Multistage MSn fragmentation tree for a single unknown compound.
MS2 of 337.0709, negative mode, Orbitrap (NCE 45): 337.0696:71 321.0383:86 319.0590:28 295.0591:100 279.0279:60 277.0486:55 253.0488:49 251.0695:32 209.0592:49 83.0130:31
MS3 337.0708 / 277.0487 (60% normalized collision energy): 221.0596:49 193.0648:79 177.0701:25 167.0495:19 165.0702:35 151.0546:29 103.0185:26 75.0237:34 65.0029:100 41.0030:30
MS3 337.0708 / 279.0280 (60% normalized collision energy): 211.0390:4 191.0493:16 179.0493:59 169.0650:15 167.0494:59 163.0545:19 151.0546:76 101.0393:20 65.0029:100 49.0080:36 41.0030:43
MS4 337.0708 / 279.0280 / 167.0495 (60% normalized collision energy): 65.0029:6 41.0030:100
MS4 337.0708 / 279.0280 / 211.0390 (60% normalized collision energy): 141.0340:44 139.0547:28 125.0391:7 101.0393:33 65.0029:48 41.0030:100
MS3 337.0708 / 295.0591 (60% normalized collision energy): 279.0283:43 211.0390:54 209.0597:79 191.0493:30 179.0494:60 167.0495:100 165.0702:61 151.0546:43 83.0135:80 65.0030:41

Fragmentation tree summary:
C19H13O6-, minus C2H4O2 gives C17H9O4-
C19H13O6-, minus C3H6O gives C16H7O5-, minus C3O2 gives C13H7O3-
C19H13O6-, minus C2H2O gives C17H11O5-
By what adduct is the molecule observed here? [M-H]-. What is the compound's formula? C19H14O6. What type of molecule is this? Neoflavonoids / Neoflavones. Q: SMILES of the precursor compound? CC(=O)c1c(O)c(C(C)=O)c2oc(=O)cc(-c3ccccc3)c2c1O. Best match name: 6,8-diacetyl-5,7-dihydroxy-4-phenyl-2H-chromen-2-one.
